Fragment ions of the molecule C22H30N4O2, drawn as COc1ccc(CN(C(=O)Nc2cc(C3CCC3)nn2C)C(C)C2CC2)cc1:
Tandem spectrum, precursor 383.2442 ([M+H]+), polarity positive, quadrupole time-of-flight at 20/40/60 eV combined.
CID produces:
(121.065; 669) <C8H9O+>
(124.088; 52) <C6H10N3+>
(150.067; 611) <C7H8N3O+>
(152.119; 23) <C8H14N3+>
(178.099; 1000) <C9H12N3O+>
(206.155; 117) <C13H20NO+>
(272.177; 24)
(383.245; 376) <C22H31N4O2+>
